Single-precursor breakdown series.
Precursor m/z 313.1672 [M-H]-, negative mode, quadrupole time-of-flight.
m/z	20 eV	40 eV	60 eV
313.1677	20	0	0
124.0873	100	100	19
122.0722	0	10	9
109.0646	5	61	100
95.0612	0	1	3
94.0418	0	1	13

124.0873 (C6H10N3-) dominates at low energy and 109.0646 (C7H9O-) at high energy.
1. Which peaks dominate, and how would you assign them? 124.0873 C6H10N3-; 109.0646 C7H9O-; 94.0418 C4H4N3-
2. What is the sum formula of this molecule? C17H22N4O2
3. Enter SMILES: C1COC(c2ccccc2)C1NC(=O)Nc1cc(CC)nn1C
4. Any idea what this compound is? 3-(3-ethyl-1-methyl-1H-pyrazol-5-yl)-1-(2-phenyloxolan-3-yl)urea
